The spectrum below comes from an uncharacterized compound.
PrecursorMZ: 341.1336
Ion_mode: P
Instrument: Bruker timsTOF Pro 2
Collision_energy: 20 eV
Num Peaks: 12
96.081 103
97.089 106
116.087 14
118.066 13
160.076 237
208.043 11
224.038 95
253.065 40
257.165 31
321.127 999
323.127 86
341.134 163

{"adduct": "[M+H]+", "formula": "C16H21FN2O3S", "smiles": "CC(=O)N1CCc2ccc(S(=O)(=O)N3CCCC(C)(F)C3)cc21"}
